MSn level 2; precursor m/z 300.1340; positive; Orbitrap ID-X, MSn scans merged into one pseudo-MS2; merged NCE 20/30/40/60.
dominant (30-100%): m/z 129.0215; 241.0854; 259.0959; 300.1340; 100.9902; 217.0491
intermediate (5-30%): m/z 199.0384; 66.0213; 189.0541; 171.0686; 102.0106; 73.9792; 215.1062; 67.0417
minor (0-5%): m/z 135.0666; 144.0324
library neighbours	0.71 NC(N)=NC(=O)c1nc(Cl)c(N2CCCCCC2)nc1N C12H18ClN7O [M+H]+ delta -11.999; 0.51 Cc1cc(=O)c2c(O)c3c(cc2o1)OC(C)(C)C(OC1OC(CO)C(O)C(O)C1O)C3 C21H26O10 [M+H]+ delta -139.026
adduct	[M+H]+
formula	C11H18ClN7O
smiles	CCN(c1nc(N)c(C(=O)N=C(N)N)nc1Cl)C(C)C
name	EIPA
